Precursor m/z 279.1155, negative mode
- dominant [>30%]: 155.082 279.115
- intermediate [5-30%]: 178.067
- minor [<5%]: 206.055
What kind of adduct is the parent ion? [M-H]-. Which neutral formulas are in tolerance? C14H17FN2O3 (+1.6 ppm), C11H22Cl2N4 (+2.2 ppm), C11H18F2N2O4 (-2.5 ppm), C7H14F2N8O2 (+7.1 ppm), C12H17ClN6 (+8.8 ppm); 24 CHNOPSFCl formulas within 10 ppm. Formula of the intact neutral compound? C14H17FN2O3. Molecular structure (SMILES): CC(O)CNC(=O)NC(C)c1cc2cccc(F)c2o1. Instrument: Bruker timsTOF Pro 2. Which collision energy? 20 eV. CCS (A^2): 171.0.
